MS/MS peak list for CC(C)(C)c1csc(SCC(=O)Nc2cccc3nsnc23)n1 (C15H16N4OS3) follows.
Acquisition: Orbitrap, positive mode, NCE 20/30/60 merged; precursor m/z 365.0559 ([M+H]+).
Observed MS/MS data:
214.0355 100
102.9667 73
186.0405 67
365.0553 67
58.9947 17
164.0274 5
192.0225 5
149.0165 4
93.0695 3
347.0452 3
44.9792 2
113.0416 2
